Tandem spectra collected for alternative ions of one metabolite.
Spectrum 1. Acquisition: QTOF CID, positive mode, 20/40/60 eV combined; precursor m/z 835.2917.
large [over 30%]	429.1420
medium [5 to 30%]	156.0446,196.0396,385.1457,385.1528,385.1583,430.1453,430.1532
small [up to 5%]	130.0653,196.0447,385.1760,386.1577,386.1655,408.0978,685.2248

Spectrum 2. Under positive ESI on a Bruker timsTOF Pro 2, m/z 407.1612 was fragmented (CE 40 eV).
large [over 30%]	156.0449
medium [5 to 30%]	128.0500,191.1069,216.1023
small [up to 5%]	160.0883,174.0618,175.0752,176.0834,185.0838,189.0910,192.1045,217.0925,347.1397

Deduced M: 406.1512 from 835.2917 as [2M+Na]+; 406.1539 from 407.1612 as [M+H]+.
1. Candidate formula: C23H22N2O5
2. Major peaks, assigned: from the [M+H]+ precursor, 216.1023 C13H14NO2+, 191.1069 C12H15O2+, 160.0883 C11H12O+, 156.0449 C10H6NO+, 128.0500 C9H6N+
3. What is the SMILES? COc1cc2c(cc1OC)C(CC(=O)O)N(C(=O)c1cccc3cccnc13)CC2
